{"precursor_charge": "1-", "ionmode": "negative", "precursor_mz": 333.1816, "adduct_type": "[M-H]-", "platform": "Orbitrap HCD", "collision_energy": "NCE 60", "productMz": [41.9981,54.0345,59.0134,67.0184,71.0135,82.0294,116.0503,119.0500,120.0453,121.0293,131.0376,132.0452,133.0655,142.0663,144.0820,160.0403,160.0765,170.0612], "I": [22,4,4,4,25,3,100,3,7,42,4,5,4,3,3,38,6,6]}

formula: C18H26N2O4
rdbe: 7
class: Carboxylic acids and derivatives / Amino acids, peptides, and analogues
groups: carboxylic acid; amide; benzene ring
name: proglumide
smiles: CCCN(CCC)C(=O)C(CCC(=O)O)NC(=O)c1ccccc1
